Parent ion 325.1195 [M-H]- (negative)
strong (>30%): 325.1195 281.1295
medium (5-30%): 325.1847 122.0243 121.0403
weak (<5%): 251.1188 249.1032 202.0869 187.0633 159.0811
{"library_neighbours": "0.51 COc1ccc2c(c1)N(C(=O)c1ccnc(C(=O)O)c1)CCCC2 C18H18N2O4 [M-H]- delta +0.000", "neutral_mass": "326.1267", "formula": "C18H18N2O4", "fragments": "281.1295 C17H17N2O2-; 251.1188 C16H15N2O-; 122.0243 C6H4NO2-; 121.0403 C6H5N2O-", "smiles": "COc1ccc(C(NC(=O)c2cc(C(=O)O)ccn2)C2CC2)cc1", "instrument": "Orbitrap ID-X", "collision_energy": "NCE 20%"}
